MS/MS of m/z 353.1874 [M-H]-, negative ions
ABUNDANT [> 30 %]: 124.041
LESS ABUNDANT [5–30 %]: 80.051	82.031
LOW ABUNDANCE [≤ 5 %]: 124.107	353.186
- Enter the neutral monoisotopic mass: 354.1943
- Formula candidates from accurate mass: C21H26N2O3 (+0.9 ppm), C18H33ClF2S (-3.6 ppm), C17H22N8O (+8.5 ppm); 45 CHNOPSFCl formulas within 10 ppm
- Provide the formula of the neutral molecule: C21H26N2O3
- Precursor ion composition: C21H25N2O3-
- Identify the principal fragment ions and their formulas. 124.041 C6H6NO2-; 82.031 C4H4NO-; 80.051 C5H6N-
- Structure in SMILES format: c1(C2CCCCN2C(=O)CCn2c(C)cc(O)cc2=O)ccc(C)cc1
- MS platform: Bruker timsTOF Pro 2
- Energy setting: 20/40/60 eV combined
- CCS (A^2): 190.3
